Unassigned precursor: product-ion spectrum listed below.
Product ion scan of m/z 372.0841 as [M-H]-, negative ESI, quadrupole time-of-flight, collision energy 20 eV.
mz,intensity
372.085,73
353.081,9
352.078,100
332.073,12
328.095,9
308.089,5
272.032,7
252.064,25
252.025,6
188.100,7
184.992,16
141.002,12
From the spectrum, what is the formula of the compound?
C15H17F2N3O4S
Which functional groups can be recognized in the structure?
carboxylic acid; aniline nitrogen; sulfonamide; benzene ring; pyrazole
Resolved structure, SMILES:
CC(C)Cn1cc(NS(=O)(=O)c2cccc(C(=O)O)c2)c(C(F)F)n1
Best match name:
3-{[3-(difluoromethyl)-1-(2-methylpropyl)-1H-pyrazol-4-yl]sulfamoyl}benzoic acid
